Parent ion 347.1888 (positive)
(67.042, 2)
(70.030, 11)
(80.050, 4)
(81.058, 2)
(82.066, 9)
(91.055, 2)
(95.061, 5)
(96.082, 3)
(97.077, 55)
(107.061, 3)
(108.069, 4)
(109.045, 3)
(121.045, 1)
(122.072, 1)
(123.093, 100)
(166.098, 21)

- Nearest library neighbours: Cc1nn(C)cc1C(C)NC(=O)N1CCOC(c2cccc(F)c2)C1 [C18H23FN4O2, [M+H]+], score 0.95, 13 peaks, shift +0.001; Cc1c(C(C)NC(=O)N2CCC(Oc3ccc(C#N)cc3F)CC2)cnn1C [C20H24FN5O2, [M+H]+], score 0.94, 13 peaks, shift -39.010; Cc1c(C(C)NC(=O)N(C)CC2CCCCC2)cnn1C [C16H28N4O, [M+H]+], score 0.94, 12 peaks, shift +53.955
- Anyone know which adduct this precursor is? [M+H]+
- From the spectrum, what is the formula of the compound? C18H23FN4O2
- Candidate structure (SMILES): Cc1nn(C)cc1C(C)NC(=O)N1CCOC(c2ccccc2F)C1
- Instrument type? Bruker timsTOF Pro 2
- Which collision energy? 60 eV
- CCS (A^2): 188.0
